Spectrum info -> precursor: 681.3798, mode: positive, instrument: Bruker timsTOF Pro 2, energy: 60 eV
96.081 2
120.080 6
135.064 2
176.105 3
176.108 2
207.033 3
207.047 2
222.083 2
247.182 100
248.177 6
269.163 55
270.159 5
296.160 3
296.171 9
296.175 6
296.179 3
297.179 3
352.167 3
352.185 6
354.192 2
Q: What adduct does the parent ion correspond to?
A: [2M+Na]+
Q: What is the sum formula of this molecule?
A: C16H23N7O
Q: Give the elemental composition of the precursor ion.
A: C32H46N14NaO2+
Q: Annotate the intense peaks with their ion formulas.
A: 352.185 C16H23N7NaO+, 176.105 C9H15NNaO+, 120.080 C8H10N+
Q: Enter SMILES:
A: O=C(C1CCCN(c2ccc3nnnn3n2)C1)N1CCCCCC1
